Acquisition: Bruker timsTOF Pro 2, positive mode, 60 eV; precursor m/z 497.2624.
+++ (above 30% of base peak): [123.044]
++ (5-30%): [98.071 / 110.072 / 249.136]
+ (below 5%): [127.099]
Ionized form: [2M+H]+
Neutral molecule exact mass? 248.1273
Identify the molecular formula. C12H16N4O2
Molecular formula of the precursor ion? C24H33N8O4+
Annotate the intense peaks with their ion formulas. 249.136 C12H17N4O2+, 127.099 C5H11N4+, 123.044 C7H7O2+, 110.072 C5H8N3+, 98.071 C4H8N3+
Structure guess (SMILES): Cc1nnc(CNC(=O)c2c(C)coc2C)n1C
